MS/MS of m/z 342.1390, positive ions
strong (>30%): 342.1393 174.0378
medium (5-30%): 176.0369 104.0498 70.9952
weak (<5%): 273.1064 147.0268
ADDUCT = [M+H]+
FORMULA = C17H19N5OS
FRAGMENTS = 273.1064 C15H17N2OS+; 174.0378 C10H8NS+
GROUPS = tertiary amine, benzene ring, morpholine, thiazole
SMILES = c1ccc(-c2nc(CN3CCOC(Cn4cncn4)C3)cs2)cc1
INSTRUMENT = Bruker timsTOF Pro 2
COLLISION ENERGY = stepped 20/40/60 eV
CCS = 177.2
